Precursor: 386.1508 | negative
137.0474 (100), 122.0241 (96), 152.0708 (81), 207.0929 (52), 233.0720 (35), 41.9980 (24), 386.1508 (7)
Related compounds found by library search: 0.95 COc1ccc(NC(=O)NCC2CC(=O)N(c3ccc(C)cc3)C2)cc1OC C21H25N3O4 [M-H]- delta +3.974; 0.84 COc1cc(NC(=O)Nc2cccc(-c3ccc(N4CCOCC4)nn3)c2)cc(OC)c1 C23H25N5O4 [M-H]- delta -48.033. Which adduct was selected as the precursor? [M-H]-. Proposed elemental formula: C20H22FN3O4. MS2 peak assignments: 152.0708 C8H10NO2-; 137.0474 C7H7NO2-; 122.0241 C6H4NO2-; 41.9980 CNO-. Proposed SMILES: COc1cccc(NC(=O)NCC2CC(=O)N(c3ccc(F)cc3)C2)c1OC. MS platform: Orbitrap ID-X. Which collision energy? merged NCE 15/20/60.
